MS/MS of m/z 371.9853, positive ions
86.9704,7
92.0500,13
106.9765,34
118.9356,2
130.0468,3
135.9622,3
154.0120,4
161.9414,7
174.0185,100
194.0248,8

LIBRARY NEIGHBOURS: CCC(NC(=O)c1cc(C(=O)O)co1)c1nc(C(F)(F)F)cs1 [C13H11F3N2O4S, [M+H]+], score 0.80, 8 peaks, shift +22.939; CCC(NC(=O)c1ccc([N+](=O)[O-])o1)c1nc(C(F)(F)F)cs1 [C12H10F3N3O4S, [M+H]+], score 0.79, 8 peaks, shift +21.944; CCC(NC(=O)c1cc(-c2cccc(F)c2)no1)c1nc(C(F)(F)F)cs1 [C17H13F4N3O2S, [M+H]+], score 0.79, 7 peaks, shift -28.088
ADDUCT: [M+H]+
CANDIDATE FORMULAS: C11H9ClF3N3O2S2 (+0.9 ppm), C7H10F4N3O4PS2 (-1.7 ppm), C10H11Cl2F4NO3S (+2.0 ppm), C14H3ClFN7OS (-3.3 ppm), C12H7F5NO3PS (-6.5 ppm); 131 CHNOPSFCl formulas within 10 ppm
FORMULA: C11H9ClF3N3O2S2
FRAGMENTS: 194.0248 C7H7F3NS+, 174.0185 C7H6F2NS+, 161.9414 C4HClNO2S+, 154.0120 C7H5FNS+, 135.9622 C3H3ClNOS+
SMILES: CC(C)(NC(=O)c1snc(O)c1Cl)c1nc(C(F)(F)F)cs1
INSTRUMENT: Bruker timsTOF Pro 2
COLLISION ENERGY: 60 eV
CCS: 173.8
